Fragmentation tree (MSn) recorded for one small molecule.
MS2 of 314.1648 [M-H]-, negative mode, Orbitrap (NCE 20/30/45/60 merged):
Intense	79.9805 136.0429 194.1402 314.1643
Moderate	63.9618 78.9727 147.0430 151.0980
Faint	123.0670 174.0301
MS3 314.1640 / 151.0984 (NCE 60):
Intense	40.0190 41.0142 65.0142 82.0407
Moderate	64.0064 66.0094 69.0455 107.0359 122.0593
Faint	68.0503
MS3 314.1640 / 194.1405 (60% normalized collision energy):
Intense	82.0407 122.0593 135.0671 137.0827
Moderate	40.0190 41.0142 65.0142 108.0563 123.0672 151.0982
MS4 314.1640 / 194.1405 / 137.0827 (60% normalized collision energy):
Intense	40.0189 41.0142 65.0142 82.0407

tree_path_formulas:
C13H24N5O2S-, minus C6H13NO2S gives C7H11N4-
C13H24N5O2S-, minus C4H8O2S gives C9H16N5-, minus C3H7N gives C6H9N4-
formula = C13H25N5O2S
smiles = CCCCS(=O)(=O)NCCNc1cc(NCC)nc(C)n1
